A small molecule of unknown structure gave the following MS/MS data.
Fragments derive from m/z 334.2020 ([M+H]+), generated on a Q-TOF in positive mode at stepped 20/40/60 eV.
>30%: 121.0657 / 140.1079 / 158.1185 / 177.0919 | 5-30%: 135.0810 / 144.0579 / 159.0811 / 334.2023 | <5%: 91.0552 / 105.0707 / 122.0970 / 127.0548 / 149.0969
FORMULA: C19H27NO4
GROUPS: carboxylic acid; amide; methoxy; benzene ring; piperidine
SMILES: COc1ccc(CCCC(=O)N2CCCCC2CCC(=O)O)cc1
